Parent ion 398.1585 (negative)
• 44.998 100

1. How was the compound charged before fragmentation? [M+HCOO]-
2. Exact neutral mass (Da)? 353.1600
3. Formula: C17H19N7O2
4. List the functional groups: amide, piperidine, pyrazole, pyrimidine
5. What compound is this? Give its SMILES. Cc1cnn(C2CCCN(C(=O)c3ccnc4c(C(N)=O)cnn34)C2)c1
6. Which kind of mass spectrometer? Orbitrap ID-X
7. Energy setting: stepped or merged NCE 15/20/60
